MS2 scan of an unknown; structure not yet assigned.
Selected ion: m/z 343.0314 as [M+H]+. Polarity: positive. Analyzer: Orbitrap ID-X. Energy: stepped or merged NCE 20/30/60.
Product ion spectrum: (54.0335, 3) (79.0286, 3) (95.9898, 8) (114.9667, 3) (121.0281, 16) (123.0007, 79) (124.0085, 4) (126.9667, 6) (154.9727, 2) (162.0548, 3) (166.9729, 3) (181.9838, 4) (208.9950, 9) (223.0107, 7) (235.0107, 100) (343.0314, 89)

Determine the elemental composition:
C15H10N4O2S2
Substructure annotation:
benzene ring, thiophene
Which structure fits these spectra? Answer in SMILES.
c1csc(-c2nn3c(C4COc5ccccc5O4)nnc3s2)c1
